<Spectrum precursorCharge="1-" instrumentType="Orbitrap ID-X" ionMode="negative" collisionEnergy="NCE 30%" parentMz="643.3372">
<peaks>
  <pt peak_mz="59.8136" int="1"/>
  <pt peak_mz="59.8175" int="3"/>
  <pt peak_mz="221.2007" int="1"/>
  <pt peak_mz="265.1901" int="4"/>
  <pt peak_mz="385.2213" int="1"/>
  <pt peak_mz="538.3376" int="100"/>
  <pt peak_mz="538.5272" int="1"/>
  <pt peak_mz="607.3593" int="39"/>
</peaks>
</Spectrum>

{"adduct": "[M+Cl]-", "formula": "C33H48N6O5", "rdbe": "13", "smiles": "CCC(C)C(NC(=O)C(CC1CCCCC1)NC(=O)c1ccno1)C(=O)NCc1cccc(C(=O)N2CCC(CN)CC2)c1"}
